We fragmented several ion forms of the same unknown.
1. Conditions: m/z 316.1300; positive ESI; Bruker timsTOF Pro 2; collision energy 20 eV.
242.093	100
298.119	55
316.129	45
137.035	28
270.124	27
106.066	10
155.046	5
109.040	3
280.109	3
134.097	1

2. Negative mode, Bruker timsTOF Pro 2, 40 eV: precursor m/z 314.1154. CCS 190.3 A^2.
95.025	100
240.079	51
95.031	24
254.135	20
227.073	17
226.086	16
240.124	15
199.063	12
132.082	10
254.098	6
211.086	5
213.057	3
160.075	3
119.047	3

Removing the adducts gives 315.1227 from 316.1300 as [M+H]+; 315.1227 from 314.1154 as [M-H]-.
Chemical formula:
C16H17N3O4
Which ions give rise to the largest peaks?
from the [M+H]+ precursor, 298.119 C16H16N3O3+; 270.124 C15H16N3O2+; 242.093 C13H12N3O2+; 137.035 C6H5N2O2+; 106.066 C7H8N+
Enter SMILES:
COc1ccc(C(=O)Nc2ccc(CC(C)C(=O)O)cc2)nn1
